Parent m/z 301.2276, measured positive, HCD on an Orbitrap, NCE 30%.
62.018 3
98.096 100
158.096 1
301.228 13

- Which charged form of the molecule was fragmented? [M+H]+
- Which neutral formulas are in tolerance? C19H28N2O (+0.5 ppm), C9H26F2N8O (+1.9 ppm), C16H29FN2O2 (-3.3 ppm); 5 CHNOPSFCl formulas within 5 ppm
- Top-ranked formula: C19H28N2O
- Which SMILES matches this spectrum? O=C(CCN1CCCCC1)Nc1ccc(C2CCCC2)cc1
